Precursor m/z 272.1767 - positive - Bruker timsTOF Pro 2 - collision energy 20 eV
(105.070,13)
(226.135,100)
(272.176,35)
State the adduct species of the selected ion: [M+H]+. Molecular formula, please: C16H21N3O. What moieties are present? benzene ring. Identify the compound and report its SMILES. CCOCc1ccccc1CNc1cc(C)c(C)nn1.
